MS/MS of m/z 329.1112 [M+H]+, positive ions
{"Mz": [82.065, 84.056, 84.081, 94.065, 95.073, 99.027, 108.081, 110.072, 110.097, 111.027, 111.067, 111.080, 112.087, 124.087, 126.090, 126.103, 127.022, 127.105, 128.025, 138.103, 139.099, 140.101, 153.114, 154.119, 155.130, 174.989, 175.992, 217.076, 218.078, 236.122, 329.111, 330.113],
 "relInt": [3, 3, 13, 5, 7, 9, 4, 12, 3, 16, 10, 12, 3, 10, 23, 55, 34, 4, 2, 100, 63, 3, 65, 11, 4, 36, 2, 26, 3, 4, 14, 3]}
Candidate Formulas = C11H21ClN2O7 (+0.6 ppm), C17H19ClF2O2 (-0.7 ppm), C13H20N4O2S2 (+3.5 ppm); 70 CHNOPSFCl formulas within 10 ppm
Formula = C13H20N4O2S2
Fragments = 153.114 C7H13N4+; 139.099 C6H11N4+; 138.103 C7H12N3+
Name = 4,5-dimethyl-N-{[4-methyl-5-(propan-2-yl)-4H-1,2,4-triazol-3-yl]methyl}thiophene-2-sulfonamide
Smiles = CC(C)c1nnc(CNS(=O)(=O)c2cc(C)c(C)s2)n1C
Instrument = Bruker timsTOF Pro 2
Collision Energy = 40 eV
Ccs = 178.4
